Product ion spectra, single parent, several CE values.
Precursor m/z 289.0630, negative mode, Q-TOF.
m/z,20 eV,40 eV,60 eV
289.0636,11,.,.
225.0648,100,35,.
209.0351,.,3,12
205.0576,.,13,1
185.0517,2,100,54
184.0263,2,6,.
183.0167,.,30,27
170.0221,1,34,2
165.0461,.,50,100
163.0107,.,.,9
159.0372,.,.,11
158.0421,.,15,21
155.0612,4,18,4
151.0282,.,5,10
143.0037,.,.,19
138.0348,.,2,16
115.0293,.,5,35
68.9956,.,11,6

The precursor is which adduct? [M-H]-. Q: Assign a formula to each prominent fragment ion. 225.0648 C11H8F3N2-, 205.0576 C11H7F2N2-, 185.0517 C11H6FN2-, 183.0167 C8H2F3N2-, 170.0221 C8H3F3N-, 155.0612 C10H7N2-, 138.0348 C10H4N-, 115.0293 C7H3N2-. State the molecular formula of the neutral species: C12H13F3N2OS. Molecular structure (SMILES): c1cc(C#N)cc(NCC(C)S(C)=O)c1C(F)(F)F.
